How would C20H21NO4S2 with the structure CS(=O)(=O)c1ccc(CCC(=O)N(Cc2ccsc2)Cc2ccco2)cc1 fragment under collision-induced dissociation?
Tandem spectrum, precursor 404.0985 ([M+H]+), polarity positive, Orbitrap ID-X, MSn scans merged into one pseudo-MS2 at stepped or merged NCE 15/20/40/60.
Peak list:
Mz = [44.9793,53.0385,81.0333,97.0105,110.0600,110.9898,115.0541,126.0371,134.0184,149.0419,177.0370,336.0724]
i = [8,13,100,77,7,6,13,54,6,9,27,44]
